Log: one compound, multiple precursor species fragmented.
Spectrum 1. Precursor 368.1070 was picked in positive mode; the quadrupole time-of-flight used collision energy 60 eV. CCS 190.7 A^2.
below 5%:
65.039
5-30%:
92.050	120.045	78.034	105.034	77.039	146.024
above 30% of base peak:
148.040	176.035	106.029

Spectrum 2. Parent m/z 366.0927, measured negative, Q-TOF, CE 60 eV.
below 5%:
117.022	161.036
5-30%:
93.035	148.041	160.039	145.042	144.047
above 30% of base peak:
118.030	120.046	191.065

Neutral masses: 367.0997 from 368.1070 as [M+H]+, 367.1000 from 366.0927 as [M-H]-.
1. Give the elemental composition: C19H17N3O3S
2. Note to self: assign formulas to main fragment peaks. from the [M+H]+ precursor, 176.035 C9H6NO3+, 148.040 C8H6NO2+, 120.045 C7H6NO+, 106.029 C6H4NO+, 92.050 C6H6N+
3. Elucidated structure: O=C1COc2ccc(C(=O)NCCCc3nc4ccccc4s3)cc2N1
